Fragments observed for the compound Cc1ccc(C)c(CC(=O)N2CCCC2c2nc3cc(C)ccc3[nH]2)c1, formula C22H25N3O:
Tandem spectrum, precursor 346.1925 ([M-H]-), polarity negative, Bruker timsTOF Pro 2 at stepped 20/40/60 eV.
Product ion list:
(131.062, 29);
(156.056, 9);
(172.087, 9);
(200.119, 100);
(346.193, 5)
CCS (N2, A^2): 191.0
